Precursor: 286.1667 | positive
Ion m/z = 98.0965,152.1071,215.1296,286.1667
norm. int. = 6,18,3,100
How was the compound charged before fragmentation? [M+H]+. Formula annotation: C15H19N5O. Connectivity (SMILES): n1cnc2[nH]ccc2c1NC1CCC(C)N(C(=O)C=C)C1. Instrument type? Orbitrap ID-X. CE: 20% (normalized).
